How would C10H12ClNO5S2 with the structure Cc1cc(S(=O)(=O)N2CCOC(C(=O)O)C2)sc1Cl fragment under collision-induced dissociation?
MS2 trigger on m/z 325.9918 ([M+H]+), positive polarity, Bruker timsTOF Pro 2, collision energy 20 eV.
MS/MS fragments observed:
**ABUNDANT (over 30%)** 84.045 / 194.934 / 279.987
**LESS ABUNDANT (5 to 30%)** 166.017 / 166.026 / 178.939 / 198.015 / 216.031 / 262.027
